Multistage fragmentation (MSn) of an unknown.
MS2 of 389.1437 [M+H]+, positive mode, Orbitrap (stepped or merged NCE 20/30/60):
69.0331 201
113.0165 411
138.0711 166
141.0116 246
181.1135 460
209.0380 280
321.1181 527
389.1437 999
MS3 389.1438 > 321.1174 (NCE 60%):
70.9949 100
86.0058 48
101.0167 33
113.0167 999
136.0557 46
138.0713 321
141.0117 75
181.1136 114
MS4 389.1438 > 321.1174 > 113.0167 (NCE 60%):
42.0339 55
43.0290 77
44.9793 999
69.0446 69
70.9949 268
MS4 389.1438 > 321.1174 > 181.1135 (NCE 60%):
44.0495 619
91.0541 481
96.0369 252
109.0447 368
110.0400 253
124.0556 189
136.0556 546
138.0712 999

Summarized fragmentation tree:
C19H22FN4O2S+ -(C4H4O)-> C15H18FN4OS+ -(C11H13FN2O)-> C4H5N2S+
C19H22FN4O2S+ -(C4H4O)-> C15H18FN4OS+ -(C5H4N2OS)-> C10H14FN2+
formula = C19H21FN4O2S
smiles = O=C(Nc1nc(CC(=O)N2CCN(c3ccc(F)cc3)CC2)cs1)C1CC1
